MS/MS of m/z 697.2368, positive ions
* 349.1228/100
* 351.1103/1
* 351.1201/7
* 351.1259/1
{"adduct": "[2M+H]+", "neutral_mass": "348.1144", "formula": "C17H20N2O4S", "instrument": "Bruker timsTOF Pro 2", "collision_energy": "20 eV", "ccs": "252.1"}
